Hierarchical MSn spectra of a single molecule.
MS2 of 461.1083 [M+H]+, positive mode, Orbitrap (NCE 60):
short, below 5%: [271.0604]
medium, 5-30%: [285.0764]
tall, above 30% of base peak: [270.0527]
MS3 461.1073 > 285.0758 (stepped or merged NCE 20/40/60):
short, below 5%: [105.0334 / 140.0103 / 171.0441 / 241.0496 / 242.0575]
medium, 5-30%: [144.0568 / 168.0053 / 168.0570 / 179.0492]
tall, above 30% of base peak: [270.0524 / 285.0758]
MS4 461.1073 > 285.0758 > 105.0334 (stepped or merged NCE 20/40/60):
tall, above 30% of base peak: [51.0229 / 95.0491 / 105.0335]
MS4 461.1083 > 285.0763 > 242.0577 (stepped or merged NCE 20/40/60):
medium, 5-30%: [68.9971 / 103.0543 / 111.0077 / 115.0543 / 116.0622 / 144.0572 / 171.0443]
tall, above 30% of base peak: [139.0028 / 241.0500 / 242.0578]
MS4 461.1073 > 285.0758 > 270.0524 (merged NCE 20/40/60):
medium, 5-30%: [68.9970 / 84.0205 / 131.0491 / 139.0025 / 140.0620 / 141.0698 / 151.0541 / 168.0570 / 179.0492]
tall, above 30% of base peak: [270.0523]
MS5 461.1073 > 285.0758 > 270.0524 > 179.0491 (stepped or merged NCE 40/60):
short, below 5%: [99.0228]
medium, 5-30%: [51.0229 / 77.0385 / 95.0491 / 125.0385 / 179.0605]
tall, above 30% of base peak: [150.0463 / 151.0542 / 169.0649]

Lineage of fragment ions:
C22H21O11+ -(C6H8O6)-> C16H13O5+ -(C2H3O)-> C14H10O4+
C22H21O11+ -(C6H8O6)-> C16H13O5+ -(CH3)-> C15H10O5+
Top-ranked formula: C22H20O11
Structural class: Flavonoids / Flavonoid glycosides
Substance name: Wogonoside
Assigned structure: COc1c(OC2OC(C(=O)O)C(O)C(O)C2O)cc(O)c2c(=O)cc(-c3ccccc3)oc12
